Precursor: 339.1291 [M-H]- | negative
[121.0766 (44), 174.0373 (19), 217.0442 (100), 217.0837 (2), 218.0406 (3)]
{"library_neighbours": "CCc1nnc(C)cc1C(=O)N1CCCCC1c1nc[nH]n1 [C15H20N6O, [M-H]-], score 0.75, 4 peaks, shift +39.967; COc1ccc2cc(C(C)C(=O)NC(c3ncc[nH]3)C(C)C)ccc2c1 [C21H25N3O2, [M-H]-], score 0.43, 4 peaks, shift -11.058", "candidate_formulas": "C10H22ClFN8S (+0.9 ppm), C18H20N4OS (+1.7 ppm), C12H22ClF5N2O (+6.7 ppm), C15H24N4OS2 (-8.2 ppm); 59 CHNOPSFCl formulas within 10 ppm", "formula": "C18H20N4OS", "fragments": "217.0442 C11H9N2OS-; 174.0373 C10H8NS-; 121.0766 C7H9N2-", "smiles": "Cc1nc(-c2ccc(C(=O)NC(c3ncc[nH]3)C(C)C)cc2)cs1", "instrument": "Bruker timsTOF Pro 2", "collision_energy": "40 eV", "ccs": "193.4"}
